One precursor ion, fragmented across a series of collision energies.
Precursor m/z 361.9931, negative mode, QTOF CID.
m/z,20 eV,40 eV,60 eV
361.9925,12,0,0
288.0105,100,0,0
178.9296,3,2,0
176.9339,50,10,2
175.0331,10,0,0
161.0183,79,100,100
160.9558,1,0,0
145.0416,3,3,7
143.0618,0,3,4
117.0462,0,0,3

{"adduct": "[M-H]-", "fragments": "161.0183 C8H5N2S-", "formula": "C16H11Cl2N3OS", "smiles": "O=C(CSc1ncnc2ccccc12)Nc1c(Cl)cccc1Cl"}
